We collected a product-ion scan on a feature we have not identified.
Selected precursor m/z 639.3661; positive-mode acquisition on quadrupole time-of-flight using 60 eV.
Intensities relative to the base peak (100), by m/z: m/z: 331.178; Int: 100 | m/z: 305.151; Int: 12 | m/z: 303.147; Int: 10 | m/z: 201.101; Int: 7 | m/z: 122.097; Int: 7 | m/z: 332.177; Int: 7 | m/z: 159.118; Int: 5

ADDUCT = [2M+Na]+
NEUTRAL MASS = 308.1889
PRECURSOR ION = C40H48N4NaO2+
FRAGMENTS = 331.178 C20H24N2NaO+, 303.147 C18H20N2NaO+, 201.101 C10H14N2NaO+, 122.097 C8H12N+
FORMULA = C20H24N2O
RDBE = 10
GROUPS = amide, secondary amine, benzene ring
NAME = N-(2,3-dimethylphenyl)-2-[(1-phenylcyclobutyl)amino]acetamide
SMILES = Cc1cccc(NC(=O)CNC2(c3ccccc3)CCC2)c1C
